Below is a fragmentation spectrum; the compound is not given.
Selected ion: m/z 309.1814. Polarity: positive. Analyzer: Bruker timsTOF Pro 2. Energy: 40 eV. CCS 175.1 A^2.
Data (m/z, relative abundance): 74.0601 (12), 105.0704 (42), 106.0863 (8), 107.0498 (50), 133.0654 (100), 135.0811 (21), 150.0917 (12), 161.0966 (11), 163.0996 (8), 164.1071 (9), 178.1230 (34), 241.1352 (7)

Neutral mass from [M+H]+: 309.1814 - 1.0073 = 308.1741 Da.
Formula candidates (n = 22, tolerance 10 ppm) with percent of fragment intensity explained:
C16H24N2O4 +1.7 ppm, 98%
C14H21FN6O -6.4 ppm, 97%
C16H25ClN4 -8.6 ppm, 94%
Most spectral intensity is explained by C16H24N2O4; it sits at +1.7 ppm with RDBE 6.
Fragment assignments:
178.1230 C11H16NO+, loss of C5H9NO3
150.0917 C9H12NO+, loss of C7H13NO3
135.0811 C9H11O+, loss of C7H14N2O3
133.0654 C9H9O+, loss of C7H16N2O3
107.0498 C7H7O+, loss of C9H18N2O3
105.0704 C8H9+, loss of C8H16N2O4
74.0601 C3H8NO+, loss of C13H17NO3
Interpreted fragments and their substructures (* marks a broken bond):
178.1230 *NC1CC1c1ccc(OCC)cc1
150.0917 *NC1CC1c1ccc(O*)cc1
135.0811 *C(*)c1ccc(OCC)cc1
107.0498 *COc1ccc(*)cc1
Confirmed: CCOc1ccc(C2CC2NC(=O)NC(CO)COC)cc1 (C16H24N2O4).
